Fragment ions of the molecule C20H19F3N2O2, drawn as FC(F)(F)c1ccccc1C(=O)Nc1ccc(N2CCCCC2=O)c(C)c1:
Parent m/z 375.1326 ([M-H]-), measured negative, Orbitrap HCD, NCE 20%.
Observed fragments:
375.1329|100 299.0991|3 229.0977|5[C13H13N2O2-] 173.0712|5[C10H9N2O-] 145.0264|22[C7H4F3-]
44.9977|10
